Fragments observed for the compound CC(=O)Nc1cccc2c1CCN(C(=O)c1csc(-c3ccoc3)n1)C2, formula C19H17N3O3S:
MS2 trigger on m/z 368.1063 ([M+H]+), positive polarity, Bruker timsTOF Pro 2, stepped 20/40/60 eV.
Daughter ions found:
106.0292 15
117.0577 3 C8H7N+
122.0063 6 C6H4NS+
132.0811 16 C9H10N+
144.0809 4 C10H10N+
150.0012 22 C7H4NOS+
174.0917 5 C11H12NO+
177.9962 100 C8H4NO2S+
189.1028 3 C11H13N2O+
196.0066 5
326.0967 10 C17H16N3O2S+
368.1074 66 C19H18N3O3S+
Ion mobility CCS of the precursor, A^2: 182.3
